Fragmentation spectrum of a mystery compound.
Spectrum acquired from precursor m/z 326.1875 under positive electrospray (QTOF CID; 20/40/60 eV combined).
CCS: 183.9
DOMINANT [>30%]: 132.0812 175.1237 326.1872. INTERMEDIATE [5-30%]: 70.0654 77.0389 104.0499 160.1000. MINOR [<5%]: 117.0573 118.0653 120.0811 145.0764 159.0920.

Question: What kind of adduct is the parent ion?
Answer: [M+H]+
Question: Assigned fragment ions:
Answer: 175.1237 C11H15N2+; 160.1000 C10H12N2+; 132.0812 C9H10N+; 104.0499 C7H6N+; 70.0654 C4H8N+
Question: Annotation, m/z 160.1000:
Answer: C10H12N2+
Question: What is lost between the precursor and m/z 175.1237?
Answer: C8H9NO2
Question: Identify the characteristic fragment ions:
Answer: 77.0389 = phenyl
Question: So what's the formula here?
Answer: C19H23N3O2
Question: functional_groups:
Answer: amide, methoxy, tertiary amine, aniline nitrogen, benzene ring, piperazine
Question: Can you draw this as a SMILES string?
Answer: COc1ccccc1NC(=O)CN1CCN(c2ccccc2)CC1
